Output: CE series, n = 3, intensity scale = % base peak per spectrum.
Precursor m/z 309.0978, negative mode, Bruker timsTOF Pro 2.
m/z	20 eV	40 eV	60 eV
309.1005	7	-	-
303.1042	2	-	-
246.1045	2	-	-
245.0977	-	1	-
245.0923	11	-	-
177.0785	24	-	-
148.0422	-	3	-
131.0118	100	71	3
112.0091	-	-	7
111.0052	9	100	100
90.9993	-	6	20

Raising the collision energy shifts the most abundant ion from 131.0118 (C6H2F3-) to 111.0052 (C6HF2-).
adduct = [M-H]-
formula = C14H13F3N4O
smiles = Cc1nnc(CNC(=O)c2cc(F)c(F)cc2F)n1C1CC1
